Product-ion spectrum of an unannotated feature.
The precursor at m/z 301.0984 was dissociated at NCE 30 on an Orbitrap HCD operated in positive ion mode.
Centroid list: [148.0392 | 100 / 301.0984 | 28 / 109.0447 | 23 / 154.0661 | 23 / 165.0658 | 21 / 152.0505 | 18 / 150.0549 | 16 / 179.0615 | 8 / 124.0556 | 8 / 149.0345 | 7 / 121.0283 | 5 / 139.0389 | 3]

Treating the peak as [M+H]+ leaves a neutral of 301.0984 - 1.0073 = 300.0911 Da.
Formula: C16H13FN2O3, +0.3 ppm, RDBE 11 (one of 25 candidates at 5 ppm).
Identify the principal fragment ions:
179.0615 C9H8FN2O+, loss of C7H6O2
165.0658 C8H9N2O2+, loss of C8H5FO
154.0661 C8H9FNO+, loss of C8H5NO2
152.0505 C8H7FNO+, loss of C8H7NO2
150.0549 C8H8NO2+, loss of C8H6FNO
149.0345 C7H5N2O2+, loss of C9H9FO
148.0392 C8H6NO2+, loss of C8H8FNO
124.0556 C7H7FN+, loss of C9H7NO3
109.0447 C7H6F+, loss of C9H8N2O3; fluorobenzyl
Fragmentation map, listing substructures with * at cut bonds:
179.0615 *C=NNC(=O)Cc1ccc(F)cc1
165.0658 *NN=Cc1ccc2c(c1)OCO2
154.0661 *NC(=O)Cc1ccc(F)cc1
152.0505 *NC(=O)Cc1ccc(F)cc1
Answer: C16H13FN2O3, O=C(Cc1ccc(F)cc1)NN=Cc1ccc2c(c1)OCO2
